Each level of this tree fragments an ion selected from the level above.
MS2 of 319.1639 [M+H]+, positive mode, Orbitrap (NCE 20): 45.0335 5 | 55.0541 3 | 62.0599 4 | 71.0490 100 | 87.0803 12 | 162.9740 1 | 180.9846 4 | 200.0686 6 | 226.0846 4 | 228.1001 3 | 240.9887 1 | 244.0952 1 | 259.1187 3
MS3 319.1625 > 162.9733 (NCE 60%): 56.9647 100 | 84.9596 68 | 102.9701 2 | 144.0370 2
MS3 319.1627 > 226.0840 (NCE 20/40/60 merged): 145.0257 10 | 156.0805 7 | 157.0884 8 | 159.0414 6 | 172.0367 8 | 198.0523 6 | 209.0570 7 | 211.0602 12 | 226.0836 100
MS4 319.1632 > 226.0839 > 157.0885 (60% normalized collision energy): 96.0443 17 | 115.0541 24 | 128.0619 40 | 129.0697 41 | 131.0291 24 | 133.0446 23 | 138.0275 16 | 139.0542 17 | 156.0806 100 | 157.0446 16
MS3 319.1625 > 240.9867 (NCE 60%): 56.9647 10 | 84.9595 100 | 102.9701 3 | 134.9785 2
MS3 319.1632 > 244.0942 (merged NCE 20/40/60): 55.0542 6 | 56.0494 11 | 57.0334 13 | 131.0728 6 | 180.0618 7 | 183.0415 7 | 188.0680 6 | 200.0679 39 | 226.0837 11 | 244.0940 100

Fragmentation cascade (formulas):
C15H22F3N2O2+ -(C3H11NO2)-> C12H11F3N+ -(CF3)-> C11H11N+
C15H22F3N2O2+ -(C3H9NO)-> C12H13F3NO+
1. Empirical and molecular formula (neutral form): C15H21F3N2O2
2. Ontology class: Benzene and substituted derivatives / Trifluoromethylbenzenes
3. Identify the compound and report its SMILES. COCCCCC(=NOCCN)c1ccc(C(F)(F)F)cc1
4. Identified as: fluvoxamine
